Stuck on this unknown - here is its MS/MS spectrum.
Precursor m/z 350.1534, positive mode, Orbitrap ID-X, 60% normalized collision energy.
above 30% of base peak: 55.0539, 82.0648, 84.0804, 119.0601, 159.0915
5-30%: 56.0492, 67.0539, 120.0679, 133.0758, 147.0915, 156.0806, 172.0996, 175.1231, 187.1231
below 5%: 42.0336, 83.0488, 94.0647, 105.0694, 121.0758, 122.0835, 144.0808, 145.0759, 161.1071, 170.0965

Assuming [M+H]+, subtracting the adduct gives 350.1534 - 1.0073 = 349.1461 Da for the neutral.
formula_candidates=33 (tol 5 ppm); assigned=C17H23N3O3S; error=+0.3 ppm; rdbe=8
Fragment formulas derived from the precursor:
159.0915 C10H11N2+, loss of C7H13NO3S
119.0601 C7H7N2+, loss of C10H17NO3S
84.0804 C5H10N+, loss of C12H14N2O3S; tetrahydropyridinium (piperidine type)
82.0648 C5H8N+, loss of C12H16N2O3S
55.0539 C4H7+, loss of C13H17N3O3S
Q: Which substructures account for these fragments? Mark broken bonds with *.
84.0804 *C1CCN(*)CC1
82.0648 *C1CCN(*)CC1
55.0539 *C1CCC1
All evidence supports C17H23N3O3S with the connectivity CN1c2ccccc2N(C2CCN(C(=O)C3CCC3)CC2)S1(=O)=O.
